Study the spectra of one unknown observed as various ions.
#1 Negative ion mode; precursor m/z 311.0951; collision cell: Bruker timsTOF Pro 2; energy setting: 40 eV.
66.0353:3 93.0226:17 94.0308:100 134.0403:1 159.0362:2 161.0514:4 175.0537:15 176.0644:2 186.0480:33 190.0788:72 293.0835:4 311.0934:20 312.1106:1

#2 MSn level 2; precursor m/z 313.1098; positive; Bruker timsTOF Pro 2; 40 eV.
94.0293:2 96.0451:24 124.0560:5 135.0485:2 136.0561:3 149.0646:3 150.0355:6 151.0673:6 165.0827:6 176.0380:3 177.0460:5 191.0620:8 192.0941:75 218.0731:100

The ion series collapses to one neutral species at 312.1024 from 311.0951 as [M-H]-, 312.1025 from 313.1098 as [M+H]+.
Question: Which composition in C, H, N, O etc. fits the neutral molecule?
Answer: C16H13FN4O2
Question: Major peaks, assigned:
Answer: from the [M+H]+ precursor, 218.0731 C11H9FN3O+; 192.0941 C10H11FN3+
Question: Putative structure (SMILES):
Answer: Cn1cnc(-c2ccc(F)cc2)c1NC(=O)c1ncccc1O
